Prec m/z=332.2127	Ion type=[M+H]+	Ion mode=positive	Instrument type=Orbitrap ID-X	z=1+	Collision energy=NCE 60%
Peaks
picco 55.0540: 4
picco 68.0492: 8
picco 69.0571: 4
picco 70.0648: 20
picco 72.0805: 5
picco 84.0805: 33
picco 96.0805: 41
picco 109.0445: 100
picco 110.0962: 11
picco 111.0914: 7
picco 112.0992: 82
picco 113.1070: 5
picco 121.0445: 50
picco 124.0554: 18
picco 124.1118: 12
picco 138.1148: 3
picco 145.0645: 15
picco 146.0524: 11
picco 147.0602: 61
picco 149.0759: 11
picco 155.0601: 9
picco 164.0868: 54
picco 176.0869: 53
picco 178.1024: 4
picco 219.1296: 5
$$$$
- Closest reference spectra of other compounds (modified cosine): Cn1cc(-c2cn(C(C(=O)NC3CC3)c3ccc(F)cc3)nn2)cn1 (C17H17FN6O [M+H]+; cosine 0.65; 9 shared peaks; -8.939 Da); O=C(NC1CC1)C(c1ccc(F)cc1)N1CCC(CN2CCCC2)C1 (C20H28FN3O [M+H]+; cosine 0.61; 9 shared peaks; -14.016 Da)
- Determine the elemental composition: C19H26FN3O
- Groups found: amide, tertiary amine, benzene ring, pyrrolidine, aryl fluoride
- SMILES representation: c1(C(C(=O)NC2CC2)N2CCC(N3CCCC3)C2)ccc(F)cc1
